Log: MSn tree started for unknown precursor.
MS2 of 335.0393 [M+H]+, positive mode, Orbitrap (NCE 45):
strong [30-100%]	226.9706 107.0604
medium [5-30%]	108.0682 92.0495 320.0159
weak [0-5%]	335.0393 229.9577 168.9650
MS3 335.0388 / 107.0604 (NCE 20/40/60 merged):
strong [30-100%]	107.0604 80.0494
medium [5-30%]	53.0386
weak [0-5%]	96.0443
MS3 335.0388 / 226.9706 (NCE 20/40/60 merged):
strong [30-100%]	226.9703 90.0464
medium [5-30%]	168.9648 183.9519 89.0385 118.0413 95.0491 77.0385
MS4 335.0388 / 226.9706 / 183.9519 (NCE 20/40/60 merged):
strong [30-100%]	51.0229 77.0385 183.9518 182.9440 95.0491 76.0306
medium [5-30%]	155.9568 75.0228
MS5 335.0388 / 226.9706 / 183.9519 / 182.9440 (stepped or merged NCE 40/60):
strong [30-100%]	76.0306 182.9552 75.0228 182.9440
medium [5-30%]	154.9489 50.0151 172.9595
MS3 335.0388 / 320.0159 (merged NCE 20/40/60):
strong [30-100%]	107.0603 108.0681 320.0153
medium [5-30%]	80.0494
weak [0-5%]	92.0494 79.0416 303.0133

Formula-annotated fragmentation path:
C15H16BrN2O2+, minus C9H9BrO2 gives C6H7N2+
C15H16BrN2O2+, minus C6H8N2 gives C9H8BrO2+, minus C2H3O gives C7H5BrO+, minus H gives C7H4BrO+
C15H16BrN2O2+, minus CH3 gives C14H13BrN2O2+
Question: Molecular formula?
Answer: C15H15BrN2O2
Question: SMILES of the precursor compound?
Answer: COc1c(C)cc(Br)cc1C(=O)NCc1cccnc1
